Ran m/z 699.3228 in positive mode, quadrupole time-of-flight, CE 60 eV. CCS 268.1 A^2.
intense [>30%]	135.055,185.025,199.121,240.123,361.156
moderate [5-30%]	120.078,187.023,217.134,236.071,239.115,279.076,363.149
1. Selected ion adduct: [2M+Na]+
2. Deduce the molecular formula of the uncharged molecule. C17H26N2O3S
3. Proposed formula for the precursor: C34H52N4NaO6S2+
4. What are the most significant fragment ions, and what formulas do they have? 361.156 C17H26N2NaO3S+, 239.115 C13H16N2NaO+, 199.121 C11H16N2Na+, 185.025 C6H10NaO3S+, 135.055 C7H7N2O+
5. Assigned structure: CC(C)CS(=O)(=O)CC(=O)n1ccccc1=NC1CCCCC1
6. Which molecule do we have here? 1-[2-(cyclohexylimino)-1,2-dihydropyridin-1-yl]-2-(2-methylpropanesulfonyl)ethan-1-one
